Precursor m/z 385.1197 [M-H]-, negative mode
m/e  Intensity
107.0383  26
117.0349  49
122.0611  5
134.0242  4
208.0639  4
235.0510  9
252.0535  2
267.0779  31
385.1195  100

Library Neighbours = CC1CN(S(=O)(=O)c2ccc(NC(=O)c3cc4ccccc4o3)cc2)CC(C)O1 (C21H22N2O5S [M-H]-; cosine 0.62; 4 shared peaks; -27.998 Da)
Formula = C23H18N2O4
Fragments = 267.0779 C15H11N2O3-, 117.0349 C8H5O-, 107.0383 C6H5NO-
Smiles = COc1ccccc1NC(=O)c1ccccc1NC(=O)c1cc2ccccc2o1
Instrument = Bruker timsTOF Pro 2
Collision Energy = stepped 20/40/60 eV
Ccs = 190.0
